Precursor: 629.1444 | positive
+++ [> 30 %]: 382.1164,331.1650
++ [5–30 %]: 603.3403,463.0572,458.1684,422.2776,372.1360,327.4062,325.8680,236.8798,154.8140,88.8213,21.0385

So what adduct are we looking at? [2M+Na]+
Q: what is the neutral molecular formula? C15H14ClN3O2
Instrument: Bruker timsTOF Pro 2
Which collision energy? 40 eV
CCS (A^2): 248.2
